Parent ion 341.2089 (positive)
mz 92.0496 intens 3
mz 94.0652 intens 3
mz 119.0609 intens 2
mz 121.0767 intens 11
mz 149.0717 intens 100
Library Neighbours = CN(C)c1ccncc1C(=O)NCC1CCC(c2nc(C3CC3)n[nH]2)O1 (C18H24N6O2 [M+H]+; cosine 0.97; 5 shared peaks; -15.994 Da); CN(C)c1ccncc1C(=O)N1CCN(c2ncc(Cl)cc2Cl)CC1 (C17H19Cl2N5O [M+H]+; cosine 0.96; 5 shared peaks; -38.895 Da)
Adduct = [M+H]+
Neutral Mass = 340.2012
Formula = C18H24N6O
Smiles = Cc1ccc(N2CCCN(C(=O)c3cnccc3N(C)C)CC2)nn1
Instrument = Bruker timsTOF Pro 2
Collision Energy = 40 eV
Ccs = 175.7
